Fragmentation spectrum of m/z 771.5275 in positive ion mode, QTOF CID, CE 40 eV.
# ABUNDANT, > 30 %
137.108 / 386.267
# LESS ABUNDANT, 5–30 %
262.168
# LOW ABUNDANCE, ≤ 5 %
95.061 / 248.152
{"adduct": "[2M+H]+", "formula": "C20H31N7O", "groups": "amide; secondary amine; pyrrolidine; pyrazole; pyrimidine", "smiles": "CNC(=O)c1nc(C)c(C)c(N2CCC(NCc3cn(C(C)C)nc3C)C2)n1"}
